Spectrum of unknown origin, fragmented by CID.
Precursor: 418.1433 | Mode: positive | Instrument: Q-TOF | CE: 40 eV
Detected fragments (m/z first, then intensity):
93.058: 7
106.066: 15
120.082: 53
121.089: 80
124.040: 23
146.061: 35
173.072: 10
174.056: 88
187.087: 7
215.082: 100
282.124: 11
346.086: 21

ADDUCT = [M+H]+
FORMULA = C20H23N3O5S
SMILES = Cc1nc(C)c(C(=O)Nc2cccc(S(=O)(=O)N3CC4CC5CC4C3C5O)c2)o1
